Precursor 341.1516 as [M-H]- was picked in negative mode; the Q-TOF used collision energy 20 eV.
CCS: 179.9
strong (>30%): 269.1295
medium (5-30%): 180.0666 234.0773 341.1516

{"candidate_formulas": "C15H29F2O2PS (-1.5 ppm), C19H22N2O4 (+2.7 ppm), C9H20F2N8O4 (+3.9 ppm), C14H28F2N2OS2 (-6.5 ppm), C20H23FN2S (+6.7 ppm); 57 CHNOPSFCl formulas within 10 ppm", "formula": "C19H22N2O4", "fragments": "269.1295 C16H17N2O2-, 234.0773 C12H12NO4-, 180.0666 C9H10NO3-", "rdbe": "10", "smiles": "Cc1cccc(NC(=O)C(C)Oc2cccc(C(=O)NCCO)c2)c1"}
